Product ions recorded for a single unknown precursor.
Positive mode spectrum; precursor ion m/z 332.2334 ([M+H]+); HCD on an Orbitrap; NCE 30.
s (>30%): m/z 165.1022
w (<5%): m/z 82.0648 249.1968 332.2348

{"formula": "C19H29N3O2", "smiles": "Cc1cc(C2CCCN2CC(=O)N2CCCC3CCCCC32)no1"}
